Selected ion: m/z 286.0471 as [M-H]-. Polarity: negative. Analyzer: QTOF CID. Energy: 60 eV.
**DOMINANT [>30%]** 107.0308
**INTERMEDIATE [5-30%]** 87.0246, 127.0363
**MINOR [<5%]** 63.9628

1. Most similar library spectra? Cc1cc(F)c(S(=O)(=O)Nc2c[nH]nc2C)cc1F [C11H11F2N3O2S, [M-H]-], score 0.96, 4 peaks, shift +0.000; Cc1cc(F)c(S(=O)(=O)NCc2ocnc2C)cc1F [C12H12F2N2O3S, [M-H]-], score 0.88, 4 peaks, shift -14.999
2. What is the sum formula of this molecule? C11H11F2N3O2S
3. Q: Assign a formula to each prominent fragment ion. 127.0363 C7H5F2-; 107.0308 C7H4F-; 87.0246 C7H3-
4. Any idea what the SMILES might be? Cc1cc(S(=O)(=O)Nc2c[nH]nc2C)c(F)cc1F
5. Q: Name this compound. 2,4-difluoro-5-methyl-N-(3-methyl-1H-pyrazol-4-yl)benzene-1-sulfonamide
